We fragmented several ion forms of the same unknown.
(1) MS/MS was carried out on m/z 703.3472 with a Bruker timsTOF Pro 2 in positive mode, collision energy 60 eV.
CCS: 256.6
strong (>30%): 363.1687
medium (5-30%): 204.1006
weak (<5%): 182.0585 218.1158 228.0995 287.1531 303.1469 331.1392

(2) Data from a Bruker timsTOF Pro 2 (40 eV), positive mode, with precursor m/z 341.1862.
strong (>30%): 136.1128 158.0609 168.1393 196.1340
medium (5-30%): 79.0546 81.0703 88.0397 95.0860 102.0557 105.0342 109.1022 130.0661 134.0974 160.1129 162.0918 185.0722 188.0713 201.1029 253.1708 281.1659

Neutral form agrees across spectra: 340.1790 from 703.3472 as [2M+Na]+; 340.1789 from 341.1862 as [M+H]+.
Formula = C20H24N2O3
Fragments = from the [2M+Na]+ precursor, 363.1687 C20H24N2NaO3+; 303.1469 C18H20N2NaO+; 204.1006 C10H15NNaO2+
Name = methyl 1-[(3-phenyl-1,2-oxazol-5-yl)methyl]-octahydro-1H-indole-2-carboxylate
Smiles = COC(=O)C1CC2CCCCC2N1Cc1cc(-c2ccccc2)no1
